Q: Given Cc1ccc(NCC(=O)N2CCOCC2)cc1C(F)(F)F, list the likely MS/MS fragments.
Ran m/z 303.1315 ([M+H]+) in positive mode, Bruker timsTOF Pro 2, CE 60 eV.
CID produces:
pk 188.0689 100 C9H9F3N+
pk 173.0455 6 C8H6F3N+
pk 172.0378 8 C8H5F3N+
pk 168.0630 8
pk 159.0426 37 C8H6F3+
pk 148.0566 5
pk 141.0519 43
pk 139.0361 5
pk 121.0461 3
pk 119.0739 9
pk 119.0300 9
pk 118.0660 10
pk 109.0459 42
pk 101.0395 5
pk 91.0552 20
pk 88.0766 8 C4H10NO+
